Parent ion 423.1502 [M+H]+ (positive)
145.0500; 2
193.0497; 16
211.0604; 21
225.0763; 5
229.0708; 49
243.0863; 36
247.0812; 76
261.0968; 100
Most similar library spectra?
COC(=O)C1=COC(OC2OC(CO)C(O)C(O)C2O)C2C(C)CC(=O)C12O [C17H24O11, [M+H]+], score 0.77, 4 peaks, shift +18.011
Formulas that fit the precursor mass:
C17H26O12 (+1.2 ppm), C15H28ClN6O2PS (+2.0 ppm), C15H31FO8S2 (-3.6 ppm), C15H23FN4O9 (-4.7 ppm); 106 CHNOPSFCl formulas within 5 ppm
Suggest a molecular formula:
C17H26O12
MS2 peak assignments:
261.0968 C11H17O7+; 247.0812 C10H15O7+; 229.0708 C10H13O6+
What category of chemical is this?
Lipids and lipid-like molecules > Prenol lipids > Terpene glycosides
Candidate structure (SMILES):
COC(=O)C1=COC(OC2OC(CO)C(O)C(O)C2O)C2C(CO)C(O)C(O)C12
Reported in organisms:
Nyctanthes arbor-tristis, Morinda coreia
MS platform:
Orbitrap ID-X
Energy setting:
NCE 15
